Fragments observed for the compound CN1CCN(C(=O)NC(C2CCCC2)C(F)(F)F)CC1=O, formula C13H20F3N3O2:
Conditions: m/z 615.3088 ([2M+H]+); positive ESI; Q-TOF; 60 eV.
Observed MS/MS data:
73.047 (92), 87.091 (125), 113.072 (999), 115.081 (28), 115.087 (157)
